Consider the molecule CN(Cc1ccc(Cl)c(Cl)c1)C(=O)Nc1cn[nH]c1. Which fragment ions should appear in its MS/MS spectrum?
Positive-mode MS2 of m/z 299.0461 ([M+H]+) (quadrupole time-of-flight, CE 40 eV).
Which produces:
82.0399:7 110.0354:100 123.0000:4 158.9767:68
Ion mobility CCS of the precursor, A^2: 174.6
